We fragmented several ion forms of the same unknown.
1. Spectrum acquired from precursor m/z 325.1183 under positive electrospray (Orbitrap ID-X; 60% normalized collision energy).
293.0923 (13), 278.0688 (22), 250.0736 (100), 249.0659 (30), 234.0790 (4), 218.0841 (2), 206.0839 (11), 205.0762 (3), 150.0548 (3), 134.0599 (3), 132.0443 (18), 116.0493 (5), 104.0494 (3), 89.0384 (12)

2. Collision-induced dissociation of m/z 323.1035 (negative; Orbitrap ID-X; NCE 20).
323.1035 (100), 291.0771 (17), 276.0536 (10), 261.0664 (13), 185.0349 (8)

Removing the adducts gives 324.1110 from 325.1183 as [M+H]+, 324.1108 from 323.1035 as [M-H]-.
FORMULA: C18H16N2O4
FRAGMENTS: from the [M+H]+ precursor, 293.0923 C17H13N2O3+, 278.0688 C16H10N2O3+, 250.0736 C15H10N2O2+, 249.0659 C15H9N2O2+, 89.0384 C7H5+
SMILES: COC(=O)c1ncn(-c2ccc(OC)cc2)c1-c1ccccc1O
